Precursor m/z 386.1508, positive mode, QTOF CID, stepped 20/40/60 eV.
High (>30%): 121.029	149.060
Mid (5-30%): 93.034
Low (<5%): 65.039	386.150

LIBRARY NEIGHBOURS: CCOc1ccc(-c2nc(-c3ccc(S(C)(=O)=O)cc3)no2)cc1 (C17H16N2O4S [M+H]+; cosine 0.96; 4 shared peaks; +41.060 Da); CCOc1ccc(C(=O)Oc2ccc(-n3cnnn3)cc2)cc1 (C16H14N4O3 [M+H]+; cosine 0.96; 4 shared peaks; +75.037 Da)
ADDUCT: [M+H]+
FORMULA: C23H19N3O3
PRECURSOR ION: C23H20N3O3+
FRAGMENTS: 149.060 C9H9O2+, 121.029 C7H5O2+, 93.034 C6H5O+
SMILES: CCOc1ccccc1C(=O)Nc1ccccc1-c1nc2ccccc2nc1O
NAME: 2-ethoxy-N-[2-(3-hydroxyquinoxalin-2-yl)phenyl]benzamide
